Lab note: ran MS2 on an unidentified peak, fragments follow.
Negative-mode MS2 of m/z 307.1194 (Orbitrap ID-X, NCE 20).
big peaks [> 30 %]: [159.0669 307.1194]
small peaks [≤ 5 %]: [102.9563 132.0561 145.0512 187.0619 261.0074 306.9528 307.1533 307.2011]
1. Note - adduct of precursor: [M-H]-
2. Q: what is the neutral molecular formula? C17H16N4O2
3. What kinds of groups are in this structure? alcohol, benzene ring, pyridine, pyrimidine
4. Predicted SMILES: OC(CNc1ncnc2ncccc12)c1ccc2c(c1)CCO2
